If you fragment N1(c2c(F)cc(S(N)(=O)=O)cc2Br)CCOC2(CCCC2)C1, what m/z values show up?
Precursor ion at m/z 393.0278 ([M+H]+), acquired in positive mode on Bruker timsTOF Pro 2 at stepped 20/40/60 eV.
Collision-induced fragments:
mz,intensity
77.038,3
79.055,8
81.071,26
122.040,3
188.087,2
200.959,11
217.963,3
225.968,8
231.977,7
247.971,4
268.013,3
269.021,2
280.940,20
282.029,6
294.957,2
312.967,4
324.966,10
393.029,100
